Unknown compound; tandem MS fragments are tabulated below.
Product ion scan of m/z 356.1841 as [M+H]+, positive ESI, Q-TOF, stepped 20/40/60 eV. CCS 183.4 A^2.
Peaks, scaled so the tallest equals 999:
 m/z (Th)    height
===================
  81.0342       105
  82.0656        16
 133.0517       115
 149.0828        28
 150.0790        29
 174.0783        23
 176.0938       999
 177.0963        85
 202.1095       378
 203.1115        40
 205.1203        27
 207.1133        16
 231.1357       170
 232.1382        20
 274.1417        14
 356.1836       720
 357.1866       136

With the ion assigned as [M+H]+, the free molecule has mass 356.1841 - 1.0073 = 355.1768.
A 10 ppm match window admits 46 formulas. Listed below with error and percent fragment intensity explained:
C14H22FN7O3 0.0 ppm, 94%
C15H26N5O3P -1.4 ppm, 94%
C17H21N7O2 +3.2 ppm, 93%
C12H27FN5O4P -4.6 ppm, 93%
C14H25N7O2S -6.3 ppm, 93%
Candidate C17H21N7O2 preferred (+3.2 ppm, RDBE 11); candidates such as C14H22FN7O3 achieve the same coverage only with more heteroatom kinds.
Product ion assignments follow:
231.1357 C11H15N6+, loss of C6H7NO2
202.1095 C10H12N5+, loss of C7H10N2O2
176.0938 C8H10N5+, loss of C9H12N2O2
133.0517 C6H5N4+, loss of C11H17N3O2
81.0342 C5H5O+, loss of C12H17N7O
Candidate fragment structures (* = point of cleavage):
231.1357 *CN1CCN(c2ncnc3c2cnn3C)CC1
202.1095 *CCN(CC*)c1ncnc2c1cnn2C
133.0517 *c1ncnc2c1cnn2C
81.0342 *Cc1ccco1
Match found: C17H21N7O2 / Cn1ncc2c(N3CCN(CC(=O)NCc4ccco4)CC3)ncnc21
